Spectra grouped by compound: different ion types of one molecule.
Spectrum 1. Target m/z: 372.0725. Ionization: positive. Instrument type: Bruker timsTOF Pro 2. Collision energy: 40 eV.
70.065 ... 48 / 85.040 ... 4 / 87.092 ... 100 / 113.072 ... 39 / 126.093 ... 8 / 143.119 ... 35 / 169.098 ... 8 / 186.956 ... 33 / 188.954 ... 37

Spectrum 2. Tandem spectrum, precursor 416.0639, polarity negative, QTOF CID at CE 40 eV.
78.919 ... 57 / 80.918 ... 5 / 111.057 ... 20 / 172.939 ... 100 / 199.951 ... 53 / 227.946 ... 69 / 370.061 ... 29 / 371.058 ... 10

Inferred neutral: 371.0652 from 372.0725 as [M+H]+, 371.0657 from 416.0639 as [M+HCOO]-
1. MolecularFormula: C15H19BrFN3O2
2. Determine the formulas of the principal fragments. from the [M+H]+ precursor, 186.956 C7H5BrF+; 143.119 C7H15N2O+; 113.072 C5H9N2O+; 87.092 C4H11N2+; 70.065 C4H8N+
3. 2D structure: c1(Br)ccc(CNC(=O)NC2CCN(C(=O)CC)C2)cc1F
